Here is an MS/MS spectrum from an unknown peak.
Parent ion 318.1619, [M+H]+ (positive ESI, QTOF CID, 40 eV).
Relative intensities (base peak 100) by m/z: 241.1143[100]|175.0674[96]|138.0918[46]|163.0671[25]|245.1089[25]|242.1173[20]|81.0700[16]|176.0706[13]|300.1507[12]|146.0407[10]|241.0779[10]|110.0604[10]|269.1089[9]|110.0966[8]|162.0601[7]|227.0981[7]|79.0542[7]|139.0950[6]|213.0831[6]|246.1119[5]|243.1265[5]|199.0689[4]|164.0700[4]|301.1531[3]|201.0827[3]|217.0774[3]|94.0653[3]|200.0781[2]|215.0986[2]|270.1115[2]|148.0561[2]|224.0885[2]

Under [M+H]+, neutral M equals 318.1619 - 1.0073 = 317.1546 Da.
Formula: C17H20FN3O2, +2.1 ppm, RDBE 9 (one of 29 candidates at 10 ppm).
MS2 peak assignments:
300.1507 C17H19FN3O+, loss of water (H2O)
245.1089 C14H14FN2O+, loss of C3H7NO
241.1143 C15H14FN2+, loss of C2H7NO2
241.0779 C14H10FN2O+, loss of C3H11NO
175.0674 C10H8FN2+, loss of C7H13NO2
163.0671 C9H8FN2+, loss of C8H13NO2
146.0407 C9H5FN+, loss of C8H16N2O2
138.0918 C8H12NO+, loss of C9H9FN2O
81.0700 C6H9+, loss of C11H12FN3O2
Product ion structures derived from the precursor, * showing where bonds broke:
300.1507 *C1(CC(=O)NC)CCCN(c2nccc3ccc(F)cc23)C1
245.1089 *C1(O)CCCN(c2nccc3ccc(F)cc23)C1
241.1143 *CC1(*)CCCN(c2nccc3ccc(F)cc23)C1
163.0671 *N(*)c1nccc2ccc(F)cc12
Formula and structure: C17H20FN3O2; CNC(=O)CC1(O)CCCN(c2nccc3ccc(F)cc23)C1
